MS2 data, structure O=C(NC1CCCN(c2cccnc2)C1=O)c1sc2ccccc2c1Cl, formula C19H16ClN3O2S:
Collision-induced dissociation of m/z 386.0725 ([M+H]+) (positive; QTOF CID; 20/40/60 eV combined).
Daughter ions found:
94.0535 3 C5H6N2+
105.0458 2
107.0614 2
119.0613 2
121.0402 3 C6H5N2O+
123.0004 2
147.0926 24 C9H11N2+
166.9725 10 C8H4ClS+
191.1060 5
194.9672 43 C9H4ClOS+
312.0363 2 C16H11ClN3S+
340.0311 4 C17H11ClN3OS+
368.0635 2 C19H15ClN3OS+
386.0746 100 C19H17ClN3O2S+
